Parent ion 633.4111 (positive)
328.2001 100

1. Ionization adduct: [2M+Na]+
2. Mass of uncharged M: 305.2103
3. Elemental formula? C17H27N3O2
4. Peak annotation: 328.2001 C17H27N3NaO2+
5. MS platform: Bruker timsTOF Pro 2
6. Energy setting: 40 eV
7. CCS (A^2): 235.6
